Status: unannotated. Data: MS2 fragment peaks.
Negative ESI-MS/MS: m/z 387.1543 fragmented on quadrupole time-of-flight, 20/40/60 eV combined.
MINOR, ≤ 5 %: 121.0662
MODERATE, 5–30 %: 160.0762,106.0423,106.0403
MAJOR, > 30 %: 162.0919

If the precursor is [M+HCOO]-, then M = 387.1543 - 44.9982 = 342.1561 Da.
Accurate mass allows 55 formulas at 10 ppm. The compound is C17H21F3N2O2 (+1.7 ppm, 7 rings plus double bonds).
Annotated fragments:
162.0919 C10H12NO-, loss of C8H10F3NO3
160.0762 C10H10NO-, loss of C8H12F3NO3
106.0423 C7H6O-, loss of C11H16F3N2O3
Fragment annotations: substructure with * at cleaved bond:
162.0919 *N1Cc2ccccc2OCC1C
160.0762 *N1Cc2ccccc2OCC1C
The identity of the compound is C1(CNC(=O)N2Cc3ccccc3OCC2C)(C(F)(F)F)CCC1, formula C17H21F3N2O2.
Stereo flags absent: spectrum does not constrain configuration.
